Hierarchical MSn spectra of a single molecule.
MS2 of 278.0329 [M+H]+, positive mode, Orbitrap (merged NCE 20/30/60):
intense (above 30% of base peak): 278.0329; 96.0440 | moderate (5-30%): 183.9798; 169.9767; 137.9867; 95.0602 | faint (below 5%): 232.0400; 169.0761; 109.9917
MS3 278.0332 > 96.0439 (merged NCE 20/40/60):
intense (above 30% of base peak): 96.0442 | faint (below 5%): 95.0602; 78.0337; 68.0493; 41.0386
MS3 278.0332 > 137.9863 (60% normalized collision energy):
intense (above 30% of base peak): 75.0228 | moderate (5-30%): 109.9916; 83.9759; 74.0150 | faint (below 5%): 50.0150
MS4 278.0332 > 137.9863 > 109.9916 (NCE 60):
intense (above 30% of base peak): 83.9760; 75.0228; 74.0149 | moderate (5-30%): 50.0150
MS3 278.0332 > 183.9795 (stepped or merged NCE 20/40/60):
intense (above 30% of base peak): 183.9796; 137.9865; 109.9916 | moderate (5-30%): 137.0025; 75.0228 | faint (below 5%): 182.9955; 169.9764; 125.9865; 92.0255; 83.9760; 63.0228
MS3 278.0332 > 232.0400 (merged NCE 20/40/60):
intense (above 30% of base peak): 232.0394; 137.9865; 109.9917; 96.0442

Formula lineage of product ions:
C12H9ClN3O3+ -(C7H3ClN2O2)-> C5H6NO+
C12H9ClN3O3+ -(C5H6N2)-> C7H3ClNO3+
C12H9ClN3O3+ -(NO2)-> C12H9ClN2O+
Deduce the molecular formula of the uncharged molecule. C12H8ClN3O3
Is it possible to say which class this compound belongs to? Benzenoids > Benzene and substituted derivatives > Benzoic acids and derivatives
Proposed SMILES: n1ccc(NC(=O)c2cc([N+](=O)[O-])ccc2Cl)cc1
